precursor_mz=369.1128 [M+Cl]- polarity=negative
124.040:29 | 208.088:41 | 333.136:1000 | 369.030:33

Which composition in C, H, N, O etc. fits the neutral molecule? C19H18N4O2
Precursor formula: C19H18ClN4O2-
Name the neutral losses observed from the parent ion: ClH (hydrogen chloride) to 333.136
Molecular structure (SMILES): O=C(CNC(=O)C1CC1)Nc1ccc(-n2cnc3ccccc32)cc1
Which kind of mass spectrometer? Orbitrap ID-X
Collision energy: NCE 20%
